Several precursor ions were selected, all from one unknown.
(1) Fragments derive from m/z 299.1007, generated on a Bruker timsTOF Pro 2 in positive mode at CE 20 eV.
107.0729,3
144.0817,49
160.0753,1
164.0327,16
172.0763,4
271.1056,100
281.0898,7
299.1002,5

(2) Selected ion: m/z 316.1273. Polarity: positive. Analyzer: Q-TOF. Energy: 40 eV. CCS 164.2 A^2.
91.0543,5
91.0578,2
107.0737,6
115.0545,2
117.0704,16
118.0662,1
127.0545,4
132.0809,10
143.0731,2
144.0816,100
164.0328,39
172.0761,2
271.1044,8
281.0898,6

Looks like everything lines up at 315.1200 from 299.1007 as [M+H-NH3]+; 315.1200 from 316.1273 as [M+H]+ neutral.
Neutral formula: C14H16F3N3O2. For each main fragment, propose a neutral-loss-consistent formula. from the [M+H-NH3]+ precursor, 281.0898 C14H12F3N2O+; 271.1056 C13H14F3N2O+; 164.0327 C6H5F3NO+. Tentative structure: Cc1cccc(NC2CCN(CC(F)(F)F)C2=O)c1C(N)=O.
